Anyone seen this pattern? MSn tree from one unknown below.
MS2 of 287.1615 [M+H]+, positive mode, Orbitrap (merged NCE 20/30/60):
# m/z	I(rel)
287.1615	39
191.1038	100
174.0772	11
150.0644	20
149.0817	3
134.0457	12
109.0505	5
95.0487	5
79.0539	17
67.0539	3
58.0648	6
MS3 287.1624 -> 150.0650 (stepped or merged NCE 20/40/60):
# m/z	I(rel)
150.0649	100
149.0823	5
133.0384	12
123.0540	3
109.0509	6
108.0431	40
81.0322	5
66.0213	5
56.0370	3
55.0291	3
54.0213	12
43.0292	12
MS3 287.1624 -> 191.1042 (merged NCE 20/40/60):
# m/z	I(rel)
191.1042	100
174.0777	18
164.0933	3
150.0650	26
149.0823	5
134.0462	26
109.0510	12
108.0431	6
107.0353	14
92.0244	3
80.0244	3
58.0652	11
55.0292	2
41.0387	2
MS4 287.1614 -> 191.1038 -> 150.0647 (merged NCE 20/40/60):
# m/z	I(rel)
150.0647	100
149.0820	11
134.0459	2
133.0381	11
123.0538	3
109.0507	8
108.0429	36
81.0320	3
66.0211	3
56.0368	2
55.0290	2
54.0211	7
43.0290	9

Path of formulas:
C14H19N6O+ -(C9H13O)-> C5H6N6+
C14H19N6O+ -(C6H8O)-> C8H11N6+ -(C3H5)-> C5H6N6+
- Best-fit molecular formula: C14H18N6O
- Any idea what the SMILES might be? Nc1nc(NC2CC2)c2ncn(C3C=CC(CO)C3)c2n1
- Substance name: abacavir
